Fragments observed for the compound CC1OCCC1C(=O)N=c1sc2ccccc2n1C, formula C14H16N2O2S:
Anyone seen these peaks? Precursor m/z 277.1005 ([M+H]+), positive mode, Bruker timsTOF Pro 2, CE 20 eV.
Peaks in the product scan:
strong (>30%): 277.1011 191.0280 165.0488
medium (5-30%): 191.0644
weak (<5%): 113.0600 69.0340
CCS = 158.3
